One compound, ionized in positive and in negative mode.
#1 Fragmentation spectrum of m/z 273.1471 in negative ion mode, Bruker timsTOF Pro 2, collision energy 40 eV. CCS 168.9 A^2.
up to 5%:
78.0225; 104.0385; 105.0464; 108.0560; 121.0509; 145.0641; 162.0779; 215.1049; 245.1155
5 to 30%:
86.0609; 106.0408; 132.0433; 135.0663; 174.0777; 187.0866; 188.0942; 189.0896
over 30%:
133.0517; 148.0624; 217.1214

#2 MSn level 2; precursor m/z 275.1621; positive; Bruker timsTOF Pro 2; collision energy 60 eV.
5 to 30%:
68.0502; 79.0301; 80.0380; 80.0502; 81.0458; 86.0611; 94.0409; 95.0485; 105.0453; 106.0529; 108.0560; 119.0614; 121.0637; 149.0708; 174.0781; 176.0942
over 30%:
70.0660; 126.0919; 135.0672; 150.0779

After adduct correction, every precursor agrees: 274.1544 from 273.1471 as [M-H]-, 274.1548 from 275.1621 as [M+H]+.
FORMULA: C13H18N6O
FRAGMENTS: from the [M+H]+ precursor, 176.0942 C8H10N5+; 150.0779 C6H8N5+; 135.0672 C6H7N4+; 126.0919 C7H12NO+; 70.0660 C4H8N+
SMILES: CCC(=O)N1CCC(Nc2ccc3nnc(C)n3n2)C1
NAME: 1-[3-({3-methyl-[1,2,4]triazolo[4,3-b]pyridazin-6-yl}amino)pyrrolidin-1-yl]propan-1-one
